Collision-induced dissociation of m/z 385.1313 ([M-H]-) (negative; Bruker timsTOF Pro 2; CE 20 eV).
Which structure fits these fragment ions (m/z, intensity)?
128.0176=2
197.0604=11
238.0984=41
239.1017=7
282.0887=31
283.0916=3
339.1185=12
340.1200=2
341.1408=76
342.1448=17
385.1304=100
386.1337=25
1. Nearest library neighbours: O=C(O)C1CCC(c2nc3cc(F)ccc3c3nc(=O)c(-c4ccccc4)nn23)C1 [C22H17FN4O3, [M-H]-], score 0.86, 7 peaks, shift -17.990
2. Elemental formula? C22H18N4O3
3. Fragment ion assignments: 341.1408 C21H17N4O-
4. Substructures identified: carboxylic acid; benzene ring; pyrimidine
5. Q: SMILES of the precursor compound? O=C(O)C1CCC(c2nc3ccccc3c3nc(=O)c(-c4ccccc4)nn23)C1
